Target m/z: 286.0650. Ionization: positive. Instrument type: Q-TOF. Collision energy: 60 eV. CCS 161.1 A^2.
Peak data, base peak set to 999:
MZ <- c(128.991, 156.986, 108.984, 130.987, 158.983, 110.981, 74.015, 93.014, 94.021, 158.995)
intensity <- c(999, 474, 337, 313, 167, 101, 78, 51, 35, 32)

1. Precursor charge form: [M+H]+
2. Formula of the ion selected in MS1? C13H14ClFNO3+
3. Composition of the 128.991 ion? C6H3ClF+
4. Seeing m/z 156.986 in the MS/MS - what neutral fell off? C6H11NO2
5. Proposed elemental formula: C13H13ClFNO3
6. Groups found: carboxylic acid; amide; benzene ring; piperidine; aryl fluoride; aryl chloride
7. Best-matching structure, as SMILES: O=C(O)C1CCN(C(=O)c2ccc(Cl)cc2F)CC1
8. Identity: 1-(4-chloro-2-fluorobenzoyl)piperidine-4-carboxylic acid
